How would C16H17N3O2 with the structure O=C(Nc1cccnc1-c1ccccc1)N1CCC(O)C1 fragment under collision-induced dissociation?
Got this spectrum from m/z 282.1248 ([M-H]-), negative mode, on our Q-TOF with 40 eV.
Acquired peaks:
- high [30-100%]: 167.0608 / 169.0765
- mid [5-30%]: 84.0456
CCS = 167.8
